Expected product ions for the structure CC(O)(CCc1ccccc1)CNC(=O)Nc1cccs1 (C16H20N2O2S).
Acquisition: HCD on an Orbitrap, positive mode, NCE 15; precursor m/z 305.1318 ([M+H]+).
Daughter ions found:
strong (>30%): 100.0216 143.0275 145.1013 287.1218
medium (5-30%): 162.1280 305.1326
weak (<5%): 155.0275 223.0793
